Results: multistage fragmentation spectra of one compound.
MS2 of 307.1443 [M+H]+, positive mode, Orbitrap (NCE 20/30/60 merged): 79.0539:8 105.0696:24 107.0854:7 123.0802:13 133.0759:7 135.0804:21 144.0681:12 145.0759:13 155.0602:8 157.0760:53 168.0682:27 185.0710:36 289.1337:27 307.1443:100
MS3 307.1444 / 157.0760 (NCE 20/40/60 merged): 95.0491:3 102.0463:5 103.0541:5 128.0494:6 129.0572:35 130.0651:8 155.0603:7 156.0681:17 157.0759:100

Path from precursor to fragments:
C19H19N2O2+, minus C9H10O2 gives C10H9N2+
- Composition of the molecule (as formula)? C19H18N2O2
- Report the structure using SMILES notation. Cc1cc(C)cc(OCC(=O)Nc2cccc3cccnc23)c1
